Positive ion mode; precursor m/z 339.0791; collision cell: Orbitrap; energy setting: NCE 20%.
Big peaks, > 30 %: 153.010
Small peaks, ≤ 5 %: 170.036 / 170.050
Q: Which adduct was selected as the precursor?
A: [M+H]+
Q: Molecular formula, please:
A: C13H15ClN6OS
Q: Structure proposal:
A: CCCn1nnc(NC(=S)NC(=O)c2ccc(C)cc2Cl)n1
Q: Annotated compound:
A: 2-chloro-4-methyl-N-[(2-propyl-2H-tetrazol-5-yl)carbamothioyl]benzamide
